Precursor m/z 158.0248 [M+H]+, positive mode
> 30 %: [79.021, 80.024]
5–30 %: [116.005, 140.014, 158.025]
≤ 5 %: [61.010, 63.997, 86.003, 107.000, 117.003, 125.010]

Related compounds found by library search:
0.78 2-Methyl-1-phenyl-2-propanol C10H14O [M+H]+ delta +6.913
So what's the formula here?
C6H4FNO3
Peak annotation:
140.014 C6H3FNO2+
Exam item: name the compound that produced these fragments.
5-FLUORO-2-HYDROXYNICOTINIC ACID
Putative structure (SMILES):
O=C(O)c1cc(F)c[nH]c1=O
MS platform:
Orbitrap ID-X
CE:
20% (normalized)
